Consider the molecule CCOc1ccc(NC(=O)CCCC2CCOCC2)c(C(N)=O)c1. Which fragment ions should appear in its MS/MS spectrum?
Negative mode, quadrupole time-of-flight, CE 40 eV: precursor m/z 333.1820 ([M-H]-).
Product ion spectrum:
over 30%: 132.034 [C7H4N2O-] / 133.041 [C7H5N2O-] / 150.044 [C7H6N2O2-] / 286.133 [C16H18N2O3-]. 5 to 30%: 107.038 [C6H5NO-] / 117.046 [C7H5N2-] / 134.025 [C7H4NO2-] / 159.020 [C8H3N2O2-] / 161.072 [C9H9N2O-] / 174.044 [C9H6N2O2-] / 177.030 [C8H5N2O3-] / 179.083 [C9H11N2O2-] / 187.051 [C10H7N2O2-] / 304.144 [C16H20N2O4-]. up to 5%: 271.145 [C16H19N2O2-] / 315.171 [C18H23N2O3-].
